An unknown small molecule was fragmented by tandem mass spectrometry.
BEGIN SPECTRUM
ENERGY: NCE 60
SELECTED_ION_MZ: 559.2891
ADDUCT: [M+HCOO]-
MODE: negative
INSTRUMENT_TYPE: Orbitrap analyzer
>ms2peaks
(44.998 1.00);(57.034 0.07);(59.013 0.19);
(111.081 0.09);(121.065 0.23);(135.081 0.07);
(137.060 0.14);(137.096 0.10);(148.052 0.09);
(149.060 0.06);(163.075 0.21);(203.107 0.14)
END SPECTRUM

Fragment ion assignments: 203.107 C13H15O2-, 163.075 C10H11O2-, 121.065 C8H9O-
Determine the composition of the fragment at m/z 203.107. C13H15O2-
Which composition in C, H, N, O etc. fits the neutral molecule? C30H42O7
Biosynthetic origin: Terpenoids > Triterpenoids > Cucurbitane triterpenoids
Predicted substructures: ketone; alcohol; steroid-type tetracycle
Tentative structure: CC(C)(O)C=CC(=O)C(C)(O)C1C(O)CC2(C)C3CC=C4C(C=C(O)C(=O)C4(C)C)C3(C)C(=O)CC12C
Proper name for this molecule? Cucurbitacin I
